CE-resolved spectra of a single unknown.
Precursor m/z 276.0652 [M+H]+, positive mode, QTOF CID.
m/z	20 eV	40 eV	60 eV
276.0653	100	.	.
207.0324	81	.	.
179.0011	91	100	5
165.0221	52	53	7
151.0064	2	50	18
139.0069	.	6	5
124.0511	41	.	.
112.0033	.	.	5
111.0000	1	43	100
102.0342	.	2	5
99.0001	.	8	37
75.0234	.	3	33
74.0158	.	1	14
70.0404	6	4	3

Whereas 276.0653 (C12H11ClN5O+) is the most intense fragment under gentle conditions, 111.0000 (C6H4Cl+) prevails under harsh ones.
1. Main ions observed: 207.0324 C10H8ClN2O+; 179.0011 C8H4ClN2O+; 165.0221 C8H6ClN2+; 151.0064 C7H4ClN2+; 111.0000 C6H4Cl+; 75.0234 C6H3+; 74.0158 C6H2+
2. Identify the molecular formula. C12H10ClN5O
3. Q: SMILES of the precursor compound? Clc1ccccc1-c1noc(CCn2cncn2)n1
